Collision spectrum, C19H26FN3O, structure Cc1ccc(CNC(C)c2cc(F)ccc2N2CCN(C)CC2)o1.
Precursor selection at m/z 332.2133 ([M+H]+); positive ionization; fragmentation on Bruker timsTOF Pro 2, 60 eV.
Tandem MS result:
95.050=100.0 = C6H7O+; 162.072=98.6 = C10H9FN+; 148.056=81.5 = C9H7FN+; 149.064=57.1 = C9H8FN+; 135.049=46.6 = C8H6FN+; 150.071=31.9 = C9H9FN+; 206.122=22.1 = C12H15FN2+; 178.102=15.5 = C11H13FN+; 191.098=15.2 = C11H12FN2+; 164.088=11.4 = C10H11FN+; 109.046=11.4 = C7H6F+; 177.084=9.9 = C10H10FN2+; 124.057=9.8 = C7H7FN+; 130.065=9.1 = C9H8N+; 97.077=8.9 = C5H9N2+; 149.052=8.7 = C8H6FN2+
